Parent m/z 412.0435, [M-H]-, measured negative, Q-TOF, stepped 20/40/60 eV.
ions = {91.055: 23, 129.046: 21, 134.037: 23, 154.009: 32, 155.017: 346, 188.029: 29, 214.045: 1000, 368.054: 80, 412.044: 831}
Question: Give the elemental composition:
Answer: C19H15N3O4S2
Question: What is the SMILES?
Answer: Cc1ccc(C(=O)O)cc1S(=O)(=O)Nc1ccc(-c2cn3ccsc3n2)cc1
Question: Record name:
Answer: 3-[(4-{imidazo[2,1-b][1,3]thiazol-6-yl}phenyl)sulfamoyl]-4-methylbenzoic acid
